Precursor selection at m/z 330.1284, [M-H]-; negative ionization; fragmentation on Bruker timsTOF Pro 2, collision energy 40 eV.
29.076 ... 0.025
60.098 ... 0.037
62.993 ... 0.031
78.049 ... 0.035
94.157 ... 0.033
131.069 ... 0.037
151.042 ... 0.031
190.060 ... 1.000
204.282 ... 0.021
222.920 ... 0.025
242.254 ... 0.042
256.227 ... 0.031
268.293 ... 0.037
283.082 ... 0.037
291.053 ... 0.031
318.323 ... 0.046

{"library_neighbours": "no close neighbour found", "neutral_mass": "331.1354", "formula": "C17H21N3O2S", "smiles": "Cc1ccc(-c2ncccc2NC(=O)NC2CCCOCC2)s1", "name": "3-[2-(5-methylthiophen-2-yl)pyridin-3-yl]-1-(oxepan-4-yl)urea"}
